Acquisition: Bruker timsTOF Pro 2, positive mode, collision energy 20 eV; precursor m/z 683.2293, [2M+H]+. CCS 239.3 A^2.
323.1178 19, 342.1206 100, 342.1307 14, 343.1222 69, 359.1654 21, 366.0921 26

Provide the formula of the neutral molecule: C16H23NO3S2. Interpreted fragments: 342.1206 C16H24NO3S2+.
